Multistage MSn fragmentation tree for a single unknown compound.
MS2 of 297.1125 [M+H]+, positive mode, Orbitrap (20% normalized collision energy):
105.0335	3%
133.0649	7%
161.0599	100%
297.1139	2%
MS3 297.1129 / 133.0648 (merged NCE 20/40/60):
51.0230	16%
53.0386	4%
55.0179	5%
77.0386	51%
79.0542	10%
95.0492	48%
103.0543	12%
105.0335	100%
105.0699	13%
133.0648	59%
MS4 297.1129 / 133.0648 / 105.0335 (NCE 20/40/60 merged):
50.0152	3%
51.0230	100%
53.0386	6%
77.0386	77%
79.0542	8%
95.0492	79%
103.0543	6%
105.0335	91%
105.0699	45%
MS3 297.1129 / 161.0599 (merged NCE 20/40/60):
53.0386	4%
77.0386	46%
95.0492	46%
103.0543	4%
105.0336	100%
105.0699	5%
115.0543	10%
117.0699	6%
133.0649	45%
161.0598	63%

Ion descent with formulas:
C18H17O4+, minus C9H8O3 gives C9H9O+, minus C2H4 gives C7H5O+
C18H17O4+, minus C8H8O2 gives C10H9O2+
MolecularFormula: C18H16O4. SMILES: O=C(CCC(=O)c1ccc2c(c1)OCCO2)c1ccccc1. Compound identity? Dalosirvat.
